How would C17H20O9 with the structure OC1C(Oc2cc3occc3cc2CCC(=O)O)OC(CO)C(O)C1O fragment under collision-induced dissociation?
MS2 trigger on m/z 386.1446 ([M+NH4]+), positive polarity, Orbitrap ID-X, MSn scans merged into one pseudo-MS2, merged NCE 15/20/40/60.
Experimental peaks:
intense [30-100%]:
91.054 [C7H7+]	147.044 [C9H7O2+]	189.055 [C11H9O3+]	207.065 [C11H11O4+]
moderate [5-30%]:
55.018 [C3H3O+]	65.039	115.054 [C9H7+]	119.049 [C8H7O+]	133.065 [C9H9O+]	161.060 [C10H9O2+]
faint [0-5%]:
68.997 [C3HO2+]	79.054	85.028 [C4H5O2+]	103.054 [C8H7+]	105.070 [C8H9+]
